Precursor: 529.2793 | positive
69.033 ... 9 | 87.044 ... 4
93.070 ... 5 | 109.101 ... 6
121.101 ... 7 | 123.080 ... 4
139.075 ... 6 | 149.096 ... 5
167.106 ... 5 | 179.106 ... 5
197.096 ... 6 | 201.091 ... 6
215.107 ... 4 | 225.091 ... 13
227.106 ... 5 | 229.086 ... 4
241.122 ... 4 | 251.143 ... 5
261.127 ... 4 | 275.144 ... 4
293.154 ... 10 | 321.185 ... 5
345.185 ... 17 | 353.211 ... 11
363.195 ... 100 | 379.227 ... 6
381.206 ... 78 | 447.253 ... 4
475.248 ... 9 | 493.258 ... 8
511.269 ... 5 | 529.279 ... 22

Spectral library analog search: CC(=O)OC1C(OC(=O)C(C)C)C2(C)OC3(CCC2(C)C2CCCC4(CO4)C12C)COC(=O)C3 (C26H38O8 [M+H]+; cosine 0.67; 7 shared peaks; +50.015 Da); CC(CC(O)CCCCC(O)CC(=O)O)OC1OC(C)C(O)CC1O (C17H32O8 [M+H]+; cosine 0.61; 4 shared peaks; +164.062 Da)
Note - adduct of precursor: [M+H]+
What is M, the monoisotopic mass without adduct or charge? 528.2723
Based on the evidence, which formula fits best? C30H40O8
Chemotaxonomic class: Lipids and lipid-like molecules / Steroids and steroid derivatives
What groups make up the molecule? carboxylic acid, ketone, alcohol, steroid-type tetracycle
Inferred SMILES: CC(CC(=O)CC(C)C1CC(=O)C2(C)C3=C(C(=O)C(O)C12C)C1(C)CCC(=O)C(C)(C)C1CC3=O)C(=O)O
What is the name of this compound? Deacetyl ganoderic acid F
Instrument: Orbitrap ID-X
Which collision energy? stepped or merged NCE 20/30/60
